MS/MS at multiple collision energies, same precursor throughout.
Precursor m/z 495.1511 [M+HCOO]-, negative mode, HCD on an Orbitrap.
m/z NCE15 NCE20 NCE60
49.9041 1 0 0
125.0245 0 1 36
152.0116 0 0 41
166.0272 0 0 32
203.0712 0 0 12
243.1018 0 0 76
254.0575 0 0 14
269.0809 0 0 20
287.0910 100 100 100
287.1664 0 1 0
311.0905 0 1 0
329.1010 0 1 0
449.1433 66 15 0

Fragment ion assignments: 449.1433 C22H25O10-; 269.0809 C16H13O4-; 254.0575 C15H10O4-; 243.1018 C15H15O3-; 203.0712 C12H11O3-; 166.0272 C8H6O4-; 125.0245 C6H5O3-
Neutral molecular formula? C22H26O10
Is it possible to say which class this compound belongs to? Flavonoid glycosides
What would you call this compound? Asebotin
SMILES: COc1cc(O)c(C(=O)CCc2ccc(O)cc2)c(OC2OC(CO)C(O)C(O)C2O)c1
